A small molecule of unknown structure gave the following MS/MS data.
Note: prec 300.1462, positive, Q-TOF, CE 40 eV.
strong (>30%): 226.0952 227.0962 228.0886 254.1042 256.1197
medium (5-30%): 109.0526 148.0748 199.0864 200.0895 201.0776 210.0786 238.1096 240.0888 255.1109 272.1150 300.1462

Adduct [M+H]+ -> M = 300.1462 - 1.0073 = 299.1389 Da
My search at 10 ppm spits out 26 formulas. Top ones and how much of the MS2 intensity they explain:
C12H26FNO2S2 +0.1 ppm, 64%
C7H19ClFN9O +1.4 ppm, 63%
C15H17N5O2 +2.3 ppm, 68%
C11H22FNO7 +3.0 ppm, 59%
C10H17F4N5O +6.7 ppm, 60%
In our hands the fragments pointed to C15H17N5O2: +2.3 ppm, RDBE 10.
Formulas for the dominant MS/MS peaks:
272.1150 C13H14N5O2+, loss of ethylene (C2H4)
256.1197 C13H14N5O+, loss of C2H4O
254.1042 C13H12N5O+, loss of C2H6O
228.0886 C11H10N5O+, loss of C4H8O
210.0786 C11H8N5+, loss of C4H10O2
It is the C15H17N5O2 compound drawn as CCn1cnc2c(Nc3ccc(OCCO)cc3)ncnc21.
